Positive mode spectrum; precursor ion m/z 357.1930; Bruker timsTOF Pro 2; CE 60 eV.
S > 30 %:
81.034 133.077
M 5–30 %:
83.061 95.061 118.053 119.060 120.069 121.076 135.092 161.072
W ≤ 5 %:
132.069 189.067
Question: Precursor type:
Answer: [M+H]+
Question: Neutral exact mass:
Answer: 356.1848
Question: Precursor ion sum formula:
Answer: C19H25N4O3+
Question: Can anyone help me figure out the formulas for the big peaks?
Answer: 161.072 C9H9N2O+, 135.092 C8H11N2+, 133.077 C8H9N2+, 121.076 C7H9N2+, 120.069 C7H8N2+, 95.061 C5H7N2+, 83.061 C4H7N2+, 81.034 C5H5O+
Question: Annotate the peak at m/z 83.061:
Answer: C4H7N2+
Question: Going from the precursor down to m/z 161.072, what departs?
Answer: C10H16N2O2
Question: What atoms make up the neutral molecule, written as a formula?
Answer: C19H24N4O3
Question: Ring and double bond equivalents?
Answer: 10
Question: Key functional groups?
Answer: amide, lactam, furan, imidazole
Question: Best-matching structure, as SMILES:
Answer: C1CC(C(=O)N(C)Cc2ccco2)C(c2nccn2C)N(C2CC2)C1=O
